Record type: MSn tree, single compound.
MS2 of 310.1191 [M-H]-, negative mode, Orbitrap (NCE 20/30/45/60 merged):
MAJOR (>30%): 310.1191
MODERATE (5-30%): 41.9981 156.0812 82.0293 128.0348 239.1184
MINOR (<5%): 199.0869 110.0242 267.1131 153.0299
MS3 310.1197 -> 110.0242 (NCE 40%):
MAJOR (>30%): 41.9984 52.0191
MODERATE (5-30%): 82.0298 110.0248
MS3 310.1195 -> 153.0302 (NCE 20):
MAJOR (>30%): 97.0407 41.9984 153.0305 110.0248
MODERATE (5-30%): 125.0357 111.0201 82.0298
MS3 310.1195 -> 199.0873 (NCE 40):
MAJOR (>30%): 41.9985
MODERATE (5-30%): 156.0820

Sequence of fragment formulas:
C17H16N3O3- -(C12H12N2O)-> C5H4NO2-
C17H16N3O3- -(C11H11N)-> C6H5N2O3-
C17H16N3O3- -(C5H5NO2)-> C12H11N2O-
1. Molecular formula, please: C17H17N3O3
2. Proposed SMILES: Cc1ccc2nc(C)cc(C(=O)NC3CCC(=O)NC3=O)c2c1
